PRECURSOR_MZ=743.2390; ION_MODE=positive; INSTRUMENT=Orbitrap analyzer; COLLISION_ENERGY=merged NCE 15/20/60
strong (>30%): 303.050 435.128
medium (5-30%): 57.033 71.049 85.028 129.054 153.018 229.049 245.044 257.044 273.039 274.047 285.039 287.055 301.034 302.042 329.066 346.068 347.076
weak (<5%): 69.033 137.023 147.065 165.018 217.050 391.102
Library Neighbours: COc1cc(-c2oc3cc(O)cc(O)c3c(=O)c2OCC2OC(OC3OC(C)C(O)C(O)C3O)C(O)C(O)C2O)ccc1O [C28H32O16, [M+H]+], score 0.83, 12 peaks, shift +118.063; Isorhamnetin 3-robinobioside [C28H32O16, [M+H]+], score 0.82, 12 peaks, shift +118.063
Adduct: [M+H]+
Formula: C33H42O19
Class: Flavonoids / Flavonoid glycosides
Smiles: CC1OC(OCC2OC(Oc3c(-c4ccc(OCCO)c(OCCO)c4)oc4cc(OCCO)cc(O)c4c3=O)C(O)C(O)C2O)C(O)C(O)C1O
Name: Troxerutin
